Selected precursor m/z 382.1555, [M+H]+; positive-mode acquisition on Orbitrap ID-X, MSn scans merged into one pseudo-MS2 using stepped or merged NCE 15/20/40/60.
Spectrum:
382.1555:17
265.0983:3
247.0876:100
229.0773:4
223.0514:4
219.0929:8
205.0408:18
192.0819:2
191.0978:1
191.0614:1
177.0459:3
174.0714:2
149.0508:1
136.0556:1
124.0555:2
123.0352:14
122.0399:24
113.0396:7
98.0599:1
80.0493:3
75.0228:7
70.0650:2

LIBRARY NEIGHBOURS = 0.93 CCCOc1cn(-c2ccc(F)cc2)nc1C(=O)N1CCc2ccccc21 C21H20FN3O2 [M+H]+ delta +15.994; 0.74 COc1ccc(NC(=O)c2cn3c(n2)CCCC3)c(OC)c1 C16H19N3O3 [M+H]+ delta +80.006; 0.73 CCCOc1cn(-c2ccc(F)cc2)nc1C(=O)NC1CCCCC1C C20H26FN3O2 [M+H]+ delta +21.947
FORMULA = C21H20FN3O3
RDBE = 13
SMILES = CCCOc1cn(-c2ccc(F)cc2)nc1C(=O)Nc1cccc(C(C)=O)c1
